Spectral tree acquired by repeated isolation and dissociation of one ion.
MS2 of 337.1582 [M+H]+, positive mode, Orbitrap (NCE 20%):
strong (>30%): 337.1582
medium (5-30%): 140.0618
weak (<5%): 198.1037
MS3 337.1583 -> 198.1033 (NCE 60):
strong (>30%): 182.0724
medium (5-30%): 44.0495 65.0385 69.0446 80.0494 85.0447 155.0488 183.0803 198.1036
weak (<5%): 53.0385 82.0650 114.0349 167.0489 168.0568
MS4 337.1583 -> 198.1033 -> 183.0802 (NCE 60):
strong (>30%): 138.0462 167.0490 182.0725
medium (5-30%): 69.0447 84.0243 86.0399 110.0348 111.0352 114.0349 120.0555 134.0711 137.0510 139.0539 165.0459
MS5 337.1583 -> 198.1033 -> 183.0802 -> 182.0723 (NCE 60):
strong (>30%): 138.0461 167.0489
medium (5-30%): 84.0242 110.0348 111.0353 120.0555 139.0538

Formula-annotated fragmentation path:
C15H19F2N6O+ -(C6H6FN3)-> C9H13FN3O+ -(CH3)-> C8H10FN3O+ -(H)-> C8H9FN3O+
Formula	C15H18F2N6O
Smiles	CC(C)c1nc(N2CCN(c3ncncc3F)CC2)[nH]c(=O)c1F
